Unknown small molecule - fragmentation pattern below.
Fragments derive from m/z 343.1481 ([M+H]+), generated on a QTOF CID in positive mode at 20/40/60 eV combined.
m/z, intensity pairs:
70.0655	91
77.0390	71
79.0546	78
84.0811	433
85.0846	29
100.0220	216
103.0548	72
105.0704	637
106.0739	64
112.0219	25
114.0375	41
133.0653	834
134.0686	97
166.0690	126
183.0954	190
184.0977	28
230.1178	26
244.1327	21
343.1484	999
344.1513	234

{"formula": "C19H22N2O2S", "groups": "amide; benzene ring; piperidine; thiazole", "smiles": "Cc1csc(C2CCCCN2C(=O)C2CCOc3ccccc32)n1", "name": "1-(3,4-dihydro-2H-1-benzopyran-4-carbonyl)-2-(4-methyl-1,3-thiazol-2-yl)piperidine"}
